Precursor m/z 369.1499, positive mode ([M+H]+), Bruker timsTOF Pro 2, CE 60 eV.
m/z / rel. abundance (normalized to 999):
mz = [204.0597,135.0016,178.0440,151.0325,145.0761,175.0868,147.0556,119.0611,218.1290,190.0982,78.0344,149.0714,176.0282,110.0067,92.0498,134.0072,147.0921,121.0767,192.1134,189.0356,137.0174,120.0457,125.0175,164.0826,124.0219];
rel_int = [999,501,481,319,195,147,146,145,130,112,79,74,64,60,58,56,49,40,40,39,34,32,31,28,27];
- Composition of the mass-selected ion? C18H21N6OS+
- Formula: C18H20N6OS
- List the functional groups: amide, aniline nitrogen, pyridine, piperazine, thiophene, pyrimidine
- Annotated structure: CCNC(=O)c1ccc(N2CCN(c3ncnc4sccc34)CC2)nc1
